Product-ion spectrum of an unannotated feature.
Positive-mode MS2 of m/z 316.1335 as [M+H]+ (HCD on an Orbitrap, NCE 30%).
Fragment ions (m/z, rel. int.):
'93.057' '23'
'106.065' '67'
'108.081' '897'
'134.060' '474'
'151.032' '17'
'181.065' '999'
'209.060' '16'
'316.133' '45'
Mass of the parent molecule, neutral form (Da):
315.1259
Assign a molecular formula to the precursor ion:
C21H18NO2+
What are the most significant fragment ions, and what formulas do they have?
181.065 C13H9O+, 134.060 C8H8NO+, 108.081 C7H10N+, 106.065 C7H8N+
m/z 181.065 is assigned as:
C13H9O+
Proposed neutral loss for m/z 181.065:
C8H9NO
State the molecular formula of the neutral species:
C21H17NO2
Calculate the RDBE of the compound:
14
What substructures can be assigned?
amide; benzene ring; furan
Molecular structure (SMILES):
CN(C(=O)Cc1coc2ccc3ccccc3c12)c1ccccc1
